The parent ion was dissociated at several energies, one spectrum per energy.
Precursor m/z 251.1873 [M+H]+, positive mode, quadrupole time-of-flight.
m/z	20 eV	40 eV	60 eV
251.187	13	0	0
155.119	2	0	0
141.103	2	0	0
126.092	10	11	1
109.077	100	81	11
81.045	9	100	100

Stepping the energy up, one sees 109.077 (C6H9N2+) lose its lead to 81.045 (C4H5N2+).
Fragments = 126.092 C7H12NO+; 109.077 C6H9N2+; 81.045 C4H5N2+
Formula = C13H22N4O
Smiles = N(Cc1ccnn1CC)C(C)CN1CCCC1=O
